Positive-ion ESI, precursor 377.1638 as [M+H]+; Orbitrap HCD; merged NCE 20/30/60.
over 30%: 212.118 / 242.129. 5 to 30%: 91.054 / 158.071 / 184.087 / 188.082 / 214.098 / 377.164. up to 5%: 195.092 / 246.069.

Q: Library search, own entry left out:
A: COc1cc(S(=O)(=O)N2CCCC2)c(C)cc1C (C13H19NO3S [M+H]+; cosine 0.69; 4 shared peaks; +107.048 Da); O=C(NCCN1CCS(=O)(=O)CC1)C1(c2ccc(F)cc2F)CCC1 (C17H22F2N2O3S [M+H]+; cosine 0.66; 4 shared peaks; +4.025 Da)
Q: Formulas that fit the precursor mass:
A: C18H24N4O3S (-1.0 ppm), C14H27ClF2N2O5 (-3.0 ppm), C11H21FN10O2S (+3.1 ppm), C13H28O12 (-4.1 ppm); 49 CHNOPSFCl formulas within 5 ppm
Q: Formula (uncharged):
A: C18H24N4O3S
Q: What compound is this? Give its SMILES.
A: CN(C1CCCN(c2nc3c(cc2C#N)COCC3)C1)S(=O)(=O)C1CC1
